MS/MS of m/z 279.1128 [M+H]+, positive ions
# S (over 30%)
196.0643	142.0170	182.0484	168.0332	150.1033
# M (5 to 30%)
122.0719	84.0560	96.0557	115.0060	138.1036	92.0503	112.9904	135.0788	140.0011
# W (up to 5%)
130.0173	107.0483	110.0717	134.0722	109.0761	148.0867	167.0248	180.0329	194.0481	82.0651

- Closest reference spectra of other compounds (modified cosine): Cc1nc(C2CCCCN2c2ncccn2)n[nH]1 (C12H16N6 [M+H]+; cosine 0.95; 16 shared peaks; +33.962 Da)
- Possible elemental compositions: C17H14N2O2 (0.0 ppm), C12H15ClN6 (+3.1 ppm), C11H16F2N2O4 (-8.2 ppm); 28 CHNOPSFCl formulas within 10 ppm
- Based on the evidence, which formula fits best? C12H15ClN6
- Propose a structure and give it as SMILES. Cc1nc(C2CCCCN2c2ncc(Cl)cn2)n[nH]1
- Which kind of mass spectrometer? Bruker timsTOF Pro 2
- Energy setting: 40 eV
- Collision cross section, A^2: 160.6
